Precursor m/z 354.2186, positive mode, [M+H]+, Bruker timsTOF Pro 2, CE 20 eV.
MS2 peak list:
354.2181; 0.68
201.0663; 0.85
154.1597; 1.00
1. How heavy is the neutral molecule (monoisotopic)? 353.2103
2. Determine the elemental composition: C21H27N3O2
3. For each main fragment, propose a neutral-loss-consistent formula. 201.0663 C11H9N2O2+, 154.1597 C10H20N+
4. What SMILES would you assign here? O=C(CCc1nc2ccccc2c(=O)[nH]1)N1CCCC1CC1CCCC1
